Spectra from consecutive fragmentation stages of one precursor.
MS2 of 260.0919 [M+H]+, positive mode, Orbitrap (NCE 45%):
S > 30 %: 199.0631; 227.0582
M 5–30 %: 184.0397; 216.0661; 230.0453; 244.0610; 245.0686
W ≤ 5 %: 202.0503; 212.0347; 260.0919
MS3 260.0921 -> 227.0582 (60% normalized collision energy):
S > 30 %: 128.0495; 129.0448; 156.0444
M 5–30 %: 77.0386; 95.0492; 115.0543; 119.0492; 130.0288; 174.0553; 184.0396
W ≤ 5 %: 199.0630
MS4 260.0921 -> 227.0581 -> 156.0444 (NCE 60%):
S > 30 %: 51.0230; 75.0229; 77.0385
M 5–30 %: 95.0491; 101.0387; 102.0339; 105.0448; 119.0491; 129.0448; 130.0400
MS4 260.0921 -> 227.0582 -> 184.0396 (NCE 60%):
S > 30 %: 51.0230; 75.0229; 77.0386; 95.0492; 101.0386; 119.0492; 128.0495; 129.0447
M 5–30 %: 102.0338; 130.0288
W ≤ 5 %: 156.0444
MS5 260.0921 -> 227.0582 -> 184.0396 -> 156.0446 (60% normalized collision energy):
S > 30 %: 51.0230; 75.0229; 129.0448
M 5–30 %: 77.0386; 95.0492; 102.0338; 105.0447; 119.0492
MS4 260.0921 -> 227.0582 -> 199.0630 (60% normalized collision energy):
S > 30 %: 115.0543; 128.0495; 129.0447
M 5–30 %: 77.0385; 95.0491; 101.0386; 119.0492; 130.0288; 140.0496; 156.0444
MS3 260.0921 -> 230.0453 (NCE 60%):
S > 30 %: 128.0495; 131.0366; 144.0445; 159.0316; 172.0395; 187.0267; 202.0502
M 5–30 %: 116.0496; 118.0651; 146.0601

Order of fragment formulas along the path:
C14H14NO4+ -(CH5O)-> C13H9NO3+ -(C2H3O)-> C11H6NO2+ -(CO)-> C10H6NO+
C14H14NO4+ -(CH5O)-> C13H9NO3+ -(CO)-> C12H9NO2+
C14H14NO4+ -(C2H6)-> C12H8NO4+
Q: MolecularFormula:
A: C14H13NO4
Q: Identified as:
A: Skimmianine
Q: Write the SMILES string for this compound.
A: COc1ccc2c(OC)c3ccoc3nc2c1OC
